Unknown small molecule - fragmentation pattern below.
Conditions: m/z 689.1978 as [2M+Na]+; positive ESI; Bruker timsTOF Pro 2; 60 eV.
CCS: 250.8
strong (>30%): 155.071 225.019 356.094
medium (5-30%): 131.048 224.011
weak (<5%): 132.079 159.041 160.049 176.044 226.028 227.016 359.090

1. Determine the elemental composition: C17H19NO4S
2. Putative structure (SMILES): COc1ccc(S(=O)(=O)N2c3ccccc3CC2C)c(OC)c1
3. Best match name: 1-(2,4-dimethoxybenzenesulfonyl)-2-methyl-2,3-dihydro-1H-indole
